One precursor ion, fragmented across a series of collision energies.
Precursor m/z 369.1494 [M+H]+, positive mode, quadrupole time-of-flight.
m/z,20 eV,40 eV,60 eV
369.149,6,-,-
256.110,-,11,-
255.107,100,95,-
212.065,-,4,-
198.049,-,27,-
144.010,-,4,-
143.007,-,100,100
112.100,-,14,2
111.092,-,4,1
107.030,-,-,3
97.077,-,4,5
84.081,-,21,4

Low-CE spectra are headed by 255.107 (C13H17ClFN2+); high-CE spectra are headed by 143.007 (C7H5ClF+).
1. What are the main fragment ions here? 255.107 C13H17ClFN2+, 198.049 C10H10ClFN+, 143.007 C7H5ClF+, 112.100 C6H12N2+, 84.081 C5H10N+
2. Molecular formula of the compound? C17H22ClFN4O2
3. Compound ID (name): 1-[(2-chloro-4-fluorophenyl)methyl]-4-{1-[3-(methoxymethyl)-1,2,4-oxadiazol-5-yl]ethyl}piperazine
4. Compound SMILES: C(OC)c1noc(C(C)N2CCN(Cc3ccc(F)cc3Cl)CC2)n1
